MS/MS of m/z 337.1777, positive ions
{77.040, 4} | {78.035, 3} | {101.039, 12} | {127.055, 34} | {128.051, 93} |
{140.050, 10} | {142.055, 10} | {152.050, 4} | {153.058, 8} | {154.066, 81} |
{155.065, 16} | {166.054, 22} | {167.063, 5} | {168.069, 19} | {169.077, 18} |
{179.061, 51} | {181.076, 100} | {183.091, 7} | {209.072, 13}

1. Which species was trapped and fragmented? [M+H]+
2. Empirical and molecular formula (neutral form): C18H20N6O
3. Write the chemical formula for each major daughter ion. 128.051 C9H6N+, 77.040 C6H5+
4. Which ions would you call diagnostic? 77.040 = phenyl
5. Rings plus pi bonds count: 12
6. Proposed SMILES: c1(-n2nnc(C(=O)NCC(N)C3CC3)c2C)cccc2ncccc12
7. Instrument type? Bruker timsTOF Pro 2
8. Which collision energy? 60 eV
9. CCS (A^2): 191.7
